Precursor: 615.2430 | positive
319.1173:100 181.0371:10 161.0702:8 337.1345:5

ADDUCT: [2M+Na]+
NEUTRAL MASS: 296.1273
FORMULA: C16H16N4O2
PRECURSOR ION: C32H32N8NaO4+
FRAGMENTS: 319.1173 C16H16N4NaO2+, 181.0371 C9H6N2NaO+, 161.0702 C9H9N2O+
SMILES: C(NC(=O)Nc1nc(C)ccc1OC)c1cccc(C#N)c1
NAME: 1-[(3-cyanophenyl)methyl]-3-(3-methoxy-6-methylpyridin-2-yl)urea
INSTRUMENT: Bruker timsTOF Pro 2
COLLISION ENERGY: 40 eV
CCS: 228.2
